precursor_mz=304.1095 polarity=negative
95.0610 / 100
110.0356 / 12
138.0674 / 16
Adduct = [M-H]-
Neutral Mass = 305.1176
Formula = C15H16FN3O3
Fragments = 138.0674 C6H8N3O-, 110.0356 C4H4N3O-, 95.0610 C5H7N2-
Rdbe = 9
Groups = carboxylic acid; amide; benzene ring; pyrazole; aryl fluoride
Smiles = CCn1cc(C(=O)NCC(C(=O)O)c2ccc(F)cc2)cn1
Instrument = Bruker timsTOF Pro 2
Collision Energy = 60 eV
Ccs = 175.7
